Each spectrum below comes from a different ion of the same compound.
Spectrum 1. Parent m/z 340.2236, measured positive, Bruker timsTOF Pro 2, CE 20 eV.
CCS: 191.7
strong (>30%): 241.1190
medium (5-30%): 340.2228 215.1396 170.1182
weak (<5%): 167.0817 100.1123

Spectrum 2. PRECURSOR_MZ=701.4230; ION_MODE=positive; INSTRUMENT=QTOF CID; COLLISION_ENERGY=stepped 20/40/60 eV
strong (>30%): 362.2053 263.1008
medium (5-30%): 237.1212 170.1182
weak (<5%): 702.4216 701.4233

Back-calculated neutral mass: 339.2163 from 340.2236 as [M+H]+; 339.2169 from 701.4230 as [2M+Na]+.
Question: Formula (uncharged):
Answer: C17H29N3O4
Question: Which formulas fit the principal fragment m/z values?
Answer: from the [2M+Na]+ precursor, 362.2053 C17H29N3NaO4+; 263.1008 C11H16N2NaO4+; 237.1212 C10H18N2NaO3+; 170.1182 C9H16NO2+
Question: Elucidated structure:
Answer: C1CCC(NC(=O)NC(=O)CN2CCCC(C(=O)OCC)C2)CC1
